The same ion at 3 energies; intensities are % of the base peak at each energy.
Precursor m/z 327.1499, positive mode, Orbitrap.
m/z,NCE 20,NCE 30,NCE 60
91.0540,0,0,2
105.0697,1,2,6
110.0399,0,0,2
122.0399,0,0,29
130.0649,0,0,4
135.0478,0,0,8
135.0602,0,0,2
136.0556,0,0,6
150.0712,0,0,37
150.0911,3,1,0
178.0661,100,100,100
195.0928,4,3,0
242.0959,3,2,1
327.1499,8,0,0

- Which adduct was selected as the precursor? [M+H]+
- Product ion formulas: 178.0661 C10H9FNO+; 150.0712 C9H9FN+; 122.0399 C7H5FN+
- Write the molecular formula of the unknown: C19H19FN2O2
- Proposed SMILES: O=C(CCc1ccccc1)NC1CC(=O)N(c2ccc(F)cc2)C1
